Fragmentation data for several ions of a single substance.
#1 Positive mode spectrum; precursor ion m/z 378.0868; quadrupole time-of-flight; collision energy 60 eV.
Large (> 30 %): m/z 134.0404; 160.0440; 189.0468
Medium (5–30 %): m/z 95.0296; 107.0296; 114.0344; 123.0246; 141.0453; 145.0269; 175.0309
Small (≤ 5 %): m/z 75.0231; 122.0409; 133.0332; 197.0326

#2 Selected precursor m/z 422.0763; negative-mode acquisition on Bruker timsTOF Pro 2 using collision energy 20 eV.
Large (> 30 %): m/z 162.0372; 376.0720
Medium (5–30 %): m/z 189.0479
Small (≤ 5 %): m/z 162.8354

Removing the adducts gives 377.0795 from 378.0868 as [M+H]+; 377.0781 from 422.0763 as [M+HCOO]-.
Q: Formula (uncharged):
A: C18H11F4N3O2
Q: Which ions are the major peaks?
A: from the [M+H]+ precursor, 107.0296 C7H4F+, 95.0296 C6H4F+
Q: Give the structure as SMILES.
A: O=C(Nc1ccccc1C(F)(F)F)c1nn(-c2ccc(F)cc2)ccc1=O
